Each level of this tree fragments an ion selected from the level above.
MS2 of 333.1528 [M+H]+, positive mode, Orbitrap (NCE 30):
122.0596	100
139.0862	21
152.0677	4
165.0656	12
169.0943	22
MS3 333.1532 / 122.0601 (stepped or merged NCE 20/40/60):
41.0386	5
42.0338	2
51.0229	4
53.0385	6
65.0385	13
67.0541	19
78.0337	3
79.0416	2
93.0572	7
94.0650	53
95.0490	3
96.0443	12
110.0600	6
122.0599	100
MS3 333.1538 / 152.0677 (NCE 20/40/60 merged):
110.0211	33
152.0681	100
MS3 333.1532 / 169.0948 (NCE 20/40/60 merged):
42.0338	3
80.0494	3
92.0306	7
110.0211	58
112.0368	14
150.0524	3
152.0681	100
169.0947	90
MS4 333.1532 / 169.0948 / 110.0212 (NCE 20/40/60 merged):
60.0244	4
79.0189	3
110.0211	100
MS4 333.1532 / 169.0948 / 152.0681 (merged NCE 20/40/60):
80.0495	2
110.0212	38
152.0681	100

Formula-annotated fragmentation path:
C14H20F3N4O2+, minus C7H12F3N3O gives C7H8NO+
C14H20F3N4O2+, minus C8H11N3O2 gives C6H9F3N+
C14H20F3N4O2+, minus C8H8N2O2 gives C6H12F3N2+, minus C3H9N gives C3H3F3N+
C14H20F3N4O2+, minus C8H8N2O2 gives C6H12F3N2+, minus H3N gives C6H9F3N+
Formula: C14H19F3N4O2
Smiles: Cc1c[nH]c(=O)c(CNC(=O)NC2CCN(CC(F)(F)F)C2)c1
